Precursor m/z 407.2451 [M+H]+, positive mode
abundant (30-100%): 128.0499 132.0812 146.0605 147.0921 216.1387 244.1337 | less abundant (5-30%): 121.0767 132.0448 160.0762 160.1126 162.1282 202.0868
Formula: C24H30N4O2
Fragments: 244.1337 C15H18NO2+, 216.1387 C14H18NO+, 160.0762 C10H10NO+, 147.0921 C9H11N2+, 146.0605 C9H8NO+, 132.0812 C9H10N+, 132.0448 C8H6NO+, 128.0499 C9H6N+
Smiles: CC1CCCN(C(=O)CCC(=O)N2CCN(c3ccccn3)CC2)c2ccccc21
Instrument: Bruker timsTOF Pro 2
Collision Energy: 60 eV
Ccs: 200.4
